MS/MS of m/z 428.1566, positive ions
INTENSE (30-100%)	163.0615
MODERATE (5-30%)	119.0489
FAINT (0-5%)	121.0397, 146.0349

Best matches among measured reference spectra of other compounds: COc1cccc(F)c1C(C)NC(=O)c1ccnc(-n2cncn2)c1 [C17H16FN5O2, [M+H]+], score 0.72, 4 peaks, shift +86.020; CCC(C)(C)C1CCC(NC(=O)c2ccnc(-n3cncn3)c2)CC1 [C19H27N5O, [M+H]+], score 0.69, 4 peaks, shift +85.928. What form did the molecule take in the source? [M+H]+. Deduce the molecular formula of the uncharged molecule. C20H21N5O6. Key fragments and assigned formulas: 163.0615 C7H7N4O+, 119.0489 C8H7O+. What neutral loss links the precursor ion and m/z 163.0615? C13H15NO5. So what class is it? Carboxylic acids and derivatives / Amino acids, peptides, and analogues. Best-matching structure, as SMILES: c1(CCc2c[nH]c3[nH]c(N)nc(=O)c23)ccc(C(=O)NC(CCC(=O)O)C(=O)O)cc1. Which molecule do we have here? (2S)-2-[[4-[2-(4-hydroxy-2-imino-1,7-dihydropyrrolo[2,3-d]pyrimidin-5-yl)ethyl]benzoyl]amino]pentanedioic acid. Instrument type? Orbitrap ID-X. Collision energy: NCE 60.
